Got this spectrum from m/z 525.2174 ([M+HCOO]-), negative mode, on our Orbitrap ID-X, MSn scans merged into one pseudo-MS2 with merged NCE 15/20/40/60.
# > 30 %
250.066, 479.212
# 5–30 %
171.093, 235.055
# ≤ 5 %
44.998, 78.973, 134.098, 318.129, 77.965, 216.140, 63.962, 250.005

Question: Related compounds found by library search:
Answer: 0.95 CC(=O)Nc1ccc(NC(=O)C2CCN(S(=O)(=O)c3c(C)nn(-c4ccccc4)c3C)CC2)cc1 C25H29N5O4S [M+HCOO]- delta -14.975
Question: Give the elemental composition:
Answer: C26H32N4O3S
Question: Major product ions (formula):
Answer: 479.212 C26H31N4O3S-, 235.055 C11H11N2O2S-, 171.093 C11H11N2-, 134.098 C9H12N-, 78.973 HNO2S-
Question: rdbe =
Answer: 13
Question: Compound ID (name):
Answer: 1-[(3,5-DIMETHYL-1-PHENYL-1H-PYRAZOL-4-YL)SULFONYL]-N-(2,4,6-TRIMETHYLPHENYL)PIPERIDINE-4-CARBOXAMIDE
Question: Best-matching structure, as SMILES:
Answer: Cc1cc(C)c(NC(=O)C2CCN(S(=O)(=O)c3c(C)nn(-c4ccccc4)c3C)CC2)c(C)c1
